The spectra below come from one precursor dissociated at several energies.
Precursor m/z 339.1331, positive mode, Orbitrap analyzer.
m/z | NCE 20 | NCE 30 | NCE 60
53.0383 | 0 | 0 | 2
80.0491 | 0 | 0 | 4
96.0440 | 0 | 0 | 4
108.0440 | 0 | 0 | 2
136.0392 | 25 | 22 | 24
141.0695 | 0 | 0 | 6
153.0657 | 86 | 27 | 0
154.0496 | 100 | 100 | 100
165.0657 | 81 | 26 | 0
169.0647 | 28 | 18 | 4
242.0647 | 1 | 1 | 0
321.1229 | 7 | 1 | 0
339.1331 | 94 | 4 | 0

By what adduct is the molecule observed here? [M+H]+. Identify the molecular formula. C19H18N2O4. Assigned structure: Cn1cccc(C(=O)N2CCC3(CC2)OC(=O)c2ccccc23)c1=O.
